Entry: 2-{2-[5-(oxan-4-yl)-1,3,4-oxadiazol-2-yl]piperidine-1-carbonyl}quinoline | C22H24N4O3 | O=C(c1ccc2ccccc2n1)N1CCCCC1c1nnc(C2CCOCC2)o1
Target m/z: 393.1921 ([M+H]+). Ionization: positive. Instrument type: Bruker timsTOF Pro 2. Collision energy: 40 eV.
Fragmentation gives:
239.119, 98 = C15H15N2O+; 156.045, 33 = C10H6NO+; 128.050, 100 = C9H6N+
Collision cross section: 198.7
